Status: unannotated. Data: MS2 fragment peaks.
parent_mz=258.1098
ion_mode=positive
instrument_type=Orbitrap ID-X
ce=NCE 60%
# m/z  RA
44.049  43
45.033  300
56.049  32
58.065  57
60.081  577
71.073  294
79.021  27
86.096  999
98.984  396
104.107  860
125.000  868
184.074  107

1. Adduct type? [M]+
2. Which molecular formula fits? C8H21NO6P+
3. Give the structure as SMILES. O(CC(O)CO)P(=O)(O)OCC[N+](C)(C)C
4. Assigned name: Choline Alfoscerate
5. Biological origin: Homo sapiens, Caenorhabditis elegans
